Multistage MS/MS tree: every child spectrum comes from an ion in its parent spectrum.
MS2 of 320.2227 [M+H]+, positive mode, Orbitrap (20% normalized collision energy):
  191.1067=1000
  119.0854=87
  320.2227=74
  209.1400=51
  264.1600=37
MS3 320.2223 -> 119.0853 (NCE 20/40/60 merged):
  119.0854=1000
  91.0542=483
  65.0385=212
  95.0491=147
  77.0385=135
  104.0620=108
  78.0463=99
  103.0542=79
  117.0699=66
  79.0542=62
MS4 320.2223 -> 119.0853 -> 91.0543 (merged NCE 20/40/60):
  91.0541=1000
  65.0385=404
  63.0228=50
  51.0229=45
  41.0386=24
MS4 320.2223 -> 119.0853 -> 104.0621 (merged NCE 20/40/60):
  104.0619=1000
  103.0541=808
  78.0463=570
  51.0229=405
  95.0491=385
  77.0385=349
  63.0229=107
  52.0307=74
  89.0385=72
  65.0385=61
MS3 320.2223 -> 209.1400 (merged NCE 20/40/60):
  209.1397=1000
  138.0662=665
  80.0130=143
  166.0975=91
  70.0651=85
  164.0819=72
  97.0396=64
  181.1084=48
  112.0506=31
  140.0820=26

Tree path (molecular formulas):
C19H30NO3+ -(C10H19NO3)-> C9H11+ -(C2H4)-> C7H7+
C19H30NO3+ -(C10H19NO3)-> C9H11+ -(CH3)-> C8H8+
C19H30NO3+ -(C7H11O)-> C12H19NO2+
Formula	C19H29NO3
Smiles	Cc1cc(C2OCCO2)c(C)cc1CNC1CCOC(C)(C)C1
